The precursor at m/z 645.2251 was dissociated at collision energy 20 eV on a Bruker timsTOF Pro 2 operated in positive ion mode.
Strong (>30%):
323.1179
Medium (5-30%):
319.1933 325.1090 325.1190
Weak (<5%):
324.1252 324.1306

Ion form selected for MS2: [2M+H]+
Give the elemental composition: C14H18N4O3S
Determine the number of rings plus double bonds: 8
